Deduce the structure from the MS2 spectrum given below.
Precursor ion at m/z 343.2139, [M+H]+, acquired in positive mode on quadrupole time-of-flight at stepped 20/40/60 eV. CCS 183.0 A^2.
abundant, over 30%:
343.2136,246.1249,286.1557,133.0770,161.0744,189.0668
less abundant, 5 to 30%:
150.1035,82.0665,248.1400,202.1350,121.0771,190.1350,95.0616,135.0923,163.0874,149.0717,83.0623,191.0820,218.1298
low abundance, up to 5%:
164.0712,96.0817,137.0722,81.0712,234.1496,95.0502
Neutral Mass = 342.2056
Precursor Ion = C19H27N4O2+
Fragments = 286.1557 C16H20N3O2+; 246.1249 C13H16N3O2+; 133.0770 C8H9N2+
Formula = C19H26N4O2
Rdbe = 9
Groups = amide; lactam; imidazole
Smiles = C(=O)(C1CCC(=O)N(C2CC2)C1c1nccn1C)N1CC=C(C)CC1
